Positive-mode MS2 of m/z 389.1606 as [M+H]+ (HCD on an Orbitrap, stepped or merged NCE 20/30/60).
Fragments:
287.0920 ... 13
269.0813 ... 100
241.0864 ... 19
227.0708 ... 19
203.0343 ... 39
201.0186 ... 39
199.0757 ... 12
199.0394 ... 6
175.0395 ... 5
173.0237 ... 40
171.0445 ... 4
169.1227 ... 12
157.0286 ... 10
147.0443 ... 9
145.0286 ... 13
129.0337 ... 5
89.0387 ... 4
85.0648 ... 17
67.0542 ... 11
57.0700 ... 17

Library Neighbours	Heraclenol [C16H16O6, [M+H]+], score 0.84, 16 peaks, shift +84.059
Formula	C21H24O7
Groups	ester, alcohol, benzene ring, furan
Smiles	CC(C)CC(=O)OC(COc1c2occc2cc2ccc(=O)oc12)C(C)(C)O
Name	Heraclenol 2'-O-isovalerate
